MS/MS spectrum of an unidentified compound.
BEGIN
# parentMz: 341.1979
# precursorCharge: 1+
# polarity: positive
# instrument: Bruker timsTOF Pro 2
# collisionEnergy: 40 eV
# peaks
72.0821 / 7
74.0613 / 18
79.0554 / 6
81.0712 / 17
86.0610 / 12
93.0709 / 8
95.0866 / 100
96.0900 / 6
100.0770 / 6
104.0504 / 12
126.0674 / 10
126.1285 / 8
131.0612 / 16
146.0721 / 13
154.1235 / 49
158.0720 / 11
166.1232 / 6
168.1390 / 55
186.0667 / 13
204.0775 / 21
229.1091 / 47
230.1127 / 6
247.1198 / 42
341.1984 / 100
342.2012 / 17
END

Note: [M+H]+ assumed; M = 341.1979 - 1.0073 = 340.1906 Da.
Note: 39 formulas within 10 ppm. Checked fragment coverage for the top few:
C19H24N4O2 +2.1 ppm, 94%
C17H29N2O3P -2.8 ppm, 92%
C18H29ClN2O2 -3.3 ppm, 86%
Since C19H24N4O2 explains more fragment intensity than any rival, it was chosen (+2.1 ppm, RDBE 10).
Identify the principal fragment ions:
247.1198 C12H15N4O2+, loss of C7H10
229.1091 C12H13N4O+, loss of C7H12O
204.0775 C10H10N3O2+, loss of C9H15N
186.0667 C10H8N3O+, loss of C9H17NO
168.1390 C10H18NO+, loss of C9H7N3O
154.1235 C9H16NO+, loss of C10H9N3O
95.0866 C7H11+, loss of C12H14N4O2
81.0712 C6H9+, loss of C13H16N4O2
74.0613 C3H8NO+, loss of C16H17N3O
Structure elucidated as O=C(Cn1cnc(-c2ccccc2)n1)N1CCOCC2(CCCC2)C1; its formula is C19H24N4O2.
